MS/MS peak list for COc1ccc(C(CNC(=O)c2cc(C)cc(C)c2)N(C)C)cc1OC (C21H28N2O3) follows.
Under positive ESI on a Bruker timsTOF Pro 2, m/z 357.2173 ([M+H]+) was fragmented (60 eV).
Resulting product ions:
m/z 77.0389 : 17 C6H5+ | 79.0547 : 23 C6H7+ | 103.0547 : 16 C8H7+ | 105.0704 : 100 C8H9+ | 133.0653 : 35 C9H9O+.
Ion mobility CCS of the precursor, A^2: 196.8
